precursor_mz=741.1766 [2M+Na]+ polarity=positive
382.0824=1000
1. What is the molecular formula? C17H17N3O4S
2. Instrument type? Bruker timsTOF Pro 2
3. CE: 20 eV
4. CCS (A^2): 257.2
